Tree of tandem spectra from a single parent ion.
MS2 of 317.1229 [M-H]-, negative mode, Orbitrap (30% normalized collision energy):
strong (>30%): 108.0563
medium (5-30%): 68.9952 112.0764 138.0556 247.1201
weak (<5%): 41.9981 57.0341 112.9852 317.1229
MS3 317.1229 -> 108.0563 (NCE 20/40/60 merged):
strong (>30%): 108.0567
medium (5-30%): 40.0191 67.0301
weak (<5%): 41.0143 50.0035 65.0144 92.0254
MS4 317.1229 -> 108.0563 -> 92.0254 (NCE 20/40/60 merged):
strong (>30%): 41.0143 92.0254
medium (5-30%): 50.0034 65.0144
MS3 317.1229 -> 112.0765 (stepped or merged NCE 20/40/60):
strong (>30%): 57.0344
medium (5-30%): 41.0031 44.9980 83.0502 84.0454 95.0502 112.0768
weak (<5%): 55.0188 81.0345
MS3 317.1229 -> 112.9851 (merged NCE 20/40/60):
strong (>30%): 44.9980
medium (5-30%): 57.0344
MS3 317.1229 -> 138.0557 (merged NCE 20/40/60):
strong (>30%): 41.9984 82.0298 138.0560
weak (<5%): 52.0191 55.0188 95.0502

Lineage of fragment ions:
C13H16F3N4O2- -(C8H10F3NO2)-> C5H6N3- -(CH4)-> C4H2N3-
C13H16F3N4O2- -(C7H6F3N3O)-> C6H10NO-
C13H16F3N4O2- -(C6H8F3N3)-> C7H8NO2-
FORMULA: C13H17F3N4O2
SMILES: Cc1nccc(NC(=O)N2CCCC(O)(C(F)(F)F)CC2)n1
